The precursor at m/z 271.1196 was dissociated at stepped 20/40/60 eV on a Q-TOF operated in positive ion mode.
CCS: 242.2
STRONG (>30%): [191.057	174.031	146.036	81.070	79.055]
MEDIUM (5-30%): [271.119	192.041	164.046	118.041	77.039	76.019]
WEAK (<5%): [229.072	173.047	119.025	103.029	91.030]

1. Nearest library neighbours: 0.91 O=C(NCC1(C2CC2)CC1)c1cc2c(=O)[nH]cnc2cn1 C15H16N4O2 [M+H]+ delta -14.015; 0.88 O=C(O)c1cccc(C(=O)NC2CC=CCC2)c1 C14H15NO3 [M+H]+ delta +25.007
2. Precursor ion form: [M+H]+
3. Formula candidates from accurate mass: C8H20Cl2N6 (-1.2 ppm), C14H14N4O2 (+2.4 ppm), C13H19ClN2O2 (-4.4 ppm), C11H20F2O3S (+8.2 ppm), C10H20ClFN2O3 (-8.6 ppm); 21 CHNOPSFCl formulas within 10 ppm
4. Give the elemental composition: C14H14N4O2
5. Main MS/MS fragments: 191.057 C8H7N4O2+, 174.031 C8H4N3O2+, 146.036 C7H4N3O+
6. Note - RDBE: 10
7. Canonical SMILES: O=C(NC1CC2CC2C1)c1cc2c(=O)[nH]cnc2cn1
8. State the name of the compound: N-{bicyclo[3.1.0]hexan-3-yl}-4-oxo-3H,4H-pyrido[3,4-d]pyrimidine-6-carboxamide
